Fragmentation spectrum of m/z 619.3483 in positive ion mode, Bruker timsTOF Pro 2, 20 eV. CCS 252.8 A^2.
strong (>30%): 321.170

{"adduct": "[2M+Na]+", "neutral_mass": "298.1794", "formula": "C17H22N4O", "fragments": "321.170 C17H22N4NaO+"}
